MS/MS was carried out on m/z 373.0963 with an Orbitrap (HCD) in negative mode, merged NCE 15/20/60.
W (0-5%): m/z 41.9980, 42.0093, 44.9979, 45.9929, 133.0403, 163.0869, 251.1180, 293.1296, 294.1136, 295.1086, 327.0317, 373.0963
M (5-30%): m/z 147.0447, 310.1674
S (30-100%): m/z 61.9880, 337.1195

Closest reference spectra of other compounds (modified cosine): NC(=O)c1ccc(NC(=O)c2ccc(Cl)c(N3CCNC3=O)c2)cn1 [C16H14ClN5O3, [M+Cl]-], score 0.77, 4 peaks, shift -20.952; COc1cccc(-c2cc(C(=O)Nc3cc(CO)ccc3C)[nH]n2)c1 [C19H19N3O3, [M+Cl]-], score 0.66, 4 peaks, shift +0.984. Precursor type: [M+Cl]-. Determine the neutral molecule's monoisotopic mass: 338.1267. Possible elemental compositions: C19H18N2O4 (+0.7 ppm), C12H18N8O2S (-1.3 ppm), C12H15F5N6 (-2.8 ppm), C22H17F3 (-4.0 ppm); 34 CHNOPSFCl formulas within 5 ppm. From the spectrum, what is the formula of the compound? C19H18N2O4. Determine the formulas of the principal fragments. 337.1195 C19H17N2O4-; 295.1086 C17H15N2O3-; 294.1136 C18H16NO3-; 147.0447 C9H7O2-. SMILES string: CCC(=O)Nc1ccc(NC(=O)CC2OC(=O)c3ccccc32)cc1.
